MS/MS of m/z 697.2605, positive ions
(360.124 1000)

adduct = [2M+Na]+
neutral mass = 337.1348
formula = C17H23NO4S
instrument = Bruker timsTOF Pro 2
collision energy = 40 eV
ccs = 269.9
